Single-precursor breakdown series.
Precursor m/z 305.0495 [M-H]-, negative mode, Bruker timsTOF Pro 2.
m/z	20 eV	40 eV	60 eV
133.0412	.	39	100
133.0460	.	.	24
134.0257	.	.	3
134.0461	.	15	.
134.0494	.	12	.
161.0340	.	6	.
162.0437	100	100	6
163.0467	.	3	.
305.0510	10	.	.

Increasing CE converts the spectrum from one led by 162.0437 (C8H6N2O2-) to one led by 133.0412 (C7H5N2O-).
FRAGMENTS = 162.0437 C8H6N2O2-, 133.0412 C7H5N2O-
FORMULA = C15H12ClFN2O2
SMILES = O=C1COc2cc(NCc3ccc(F)c(Cl)c3)ccc2N1
